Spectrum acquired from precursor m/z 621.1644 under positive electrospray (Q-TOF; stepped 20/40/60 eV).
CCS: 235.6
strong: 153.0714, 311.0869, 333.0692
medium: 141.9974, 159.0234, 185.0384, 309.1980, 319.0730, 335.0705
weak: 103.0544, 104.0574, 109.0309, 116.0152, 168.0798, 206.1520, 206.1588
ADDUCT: [2M+H]+
NEUTRAL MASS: 310.0787
FORMULA: C14H15FN2O3S
NAME: N-[1-(2-fluoro-6-methoxyphenyl)ethyl]-3-methoxy-1,2-thiazole-5-carboxamide
SMILES: COc1cc(C(=O)NC(C)c2c(F)cccc2OC)sn1
